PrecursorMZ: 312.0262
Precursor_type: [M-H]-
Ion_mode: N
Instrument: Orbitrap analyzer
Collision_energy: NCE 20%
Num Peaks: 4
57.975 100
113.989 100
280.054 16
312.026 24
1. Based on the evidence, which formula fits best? C15H11N3OS2
2. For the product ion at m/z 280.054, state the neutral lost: S
3. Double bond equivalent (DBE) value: 12
4. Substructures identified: aniline nitrogen; benzene ring
5. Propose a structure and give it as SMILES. S=c1[nH]nc(CN2c3ccccc3Sc3ccccc32)o1
